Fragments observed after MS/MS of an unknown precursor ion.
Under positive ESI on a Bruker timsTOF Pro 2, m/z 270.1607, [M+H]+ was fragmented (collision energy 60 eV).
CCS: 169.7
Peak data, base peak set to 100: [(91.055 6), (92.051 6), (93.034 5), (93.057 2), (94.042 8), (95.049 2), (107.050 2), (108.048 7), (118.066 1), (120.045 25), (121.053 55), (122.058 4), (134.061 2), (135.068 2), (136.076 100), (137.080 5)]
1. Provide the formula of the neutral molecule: C16H19N3O
2. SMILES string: Oc1ccc(N2CCN(Cc3cccnc3)CC2)cc1
